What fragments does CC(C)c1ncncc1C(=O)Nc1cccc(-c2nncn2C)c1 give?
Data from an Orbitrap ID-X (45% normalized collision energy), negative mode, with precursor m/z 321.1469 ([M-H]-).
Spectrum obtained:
41.998=18% [CNO-],55.030=37%,93.046=100%,
121.077=24% [C7H9N2-],199.063=52% [C10H7N4O-]
